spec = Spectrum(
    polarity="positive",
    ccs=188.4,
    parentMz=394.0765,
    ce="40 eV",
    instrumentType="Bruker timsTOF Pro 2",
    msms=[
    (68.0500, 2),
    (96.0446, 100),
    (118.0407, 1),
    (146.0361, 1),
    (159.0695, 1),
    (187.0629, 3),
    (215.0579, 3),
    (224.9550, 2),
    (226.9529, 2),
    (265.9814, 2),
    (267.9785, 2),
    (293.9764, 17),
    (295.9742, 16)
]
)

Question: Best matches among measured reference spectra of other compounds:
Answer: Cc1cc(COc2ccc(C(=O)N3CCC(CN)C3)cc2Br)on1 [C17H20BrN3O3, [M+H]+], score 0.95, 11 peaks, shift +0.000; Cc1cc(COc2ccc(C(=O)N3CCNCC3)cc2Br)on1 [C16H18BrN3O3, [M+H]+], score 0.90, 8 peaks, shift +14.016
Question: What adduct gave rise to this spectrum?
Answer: [M+H]+
Question: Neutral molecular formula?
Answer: C17H20BrN3O3
Question: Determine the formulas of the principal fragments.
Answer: 293.9764 C12H9BrNO3+, 96.0446 C5H6NO+
Question: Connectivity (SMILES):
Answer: Cc1cc(COc2ccc(C(=O)N3CCC(N)CC3)cc2Br)on1
